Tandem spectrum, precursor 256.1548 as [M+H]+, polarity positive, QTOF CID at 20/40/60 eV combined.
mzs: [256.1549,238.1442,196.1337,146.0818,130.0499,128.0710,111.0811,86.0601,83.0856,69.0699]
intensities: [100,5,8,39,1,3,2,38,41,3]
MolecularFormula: C13H21NO4
Substructure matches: carboxylic acid; amide; morpholine
Putative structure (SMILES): C=C(C)CC(C)C(=O)N1CCOCC1CC(=O)O
Title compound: 2-[4-(2,4-dimethylpent-4-enoyl)morpholin-3-yl]acetic acid
